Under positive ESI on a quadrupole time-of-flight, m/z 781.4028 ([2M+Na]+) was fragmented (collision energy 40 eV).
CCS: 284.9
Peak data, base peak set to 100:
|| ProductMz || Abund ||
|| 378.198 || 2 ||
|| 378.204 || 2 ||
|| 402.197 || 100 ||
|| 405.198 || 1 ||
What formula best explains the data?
C20H27F2N3O2
